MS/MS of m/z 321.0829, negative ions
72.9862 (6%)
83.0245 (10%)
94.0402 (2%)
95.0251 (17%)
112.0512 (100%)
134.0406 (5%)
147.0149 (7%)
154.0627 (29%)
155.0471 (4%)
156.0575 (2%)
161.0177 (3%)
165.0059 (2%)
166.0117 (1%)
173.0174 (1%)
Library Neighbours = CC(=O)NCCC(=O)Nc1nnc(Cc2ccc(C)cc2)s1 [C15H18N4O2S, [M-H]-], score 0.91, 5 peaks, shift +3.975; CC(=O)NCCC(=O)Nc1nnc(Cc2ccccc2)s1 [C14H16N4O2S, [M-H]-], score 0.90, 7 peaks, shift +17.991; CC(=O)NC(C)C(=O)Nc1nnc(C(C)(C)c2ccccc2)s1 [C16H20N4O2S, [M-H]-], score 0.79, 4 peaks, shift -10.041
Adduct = [M-H]-
Formula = C14H15FN4O2S
Fragments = 95.0251 C4H3N2O-, 83.0245 C3H3N2O-
Smiles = CC(=O)NCCC(=O)Nc1nnc(Cc2ccccc2F)s1
Name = 3-acetamido-N-{5-[(2-fluorophenyl)methyl]-1,3,4-thiadiazol-2-yl}propanamide
Instrument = Bruker timsTOF Pro 2
Collision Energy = 60 eV
Ccs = 180.1
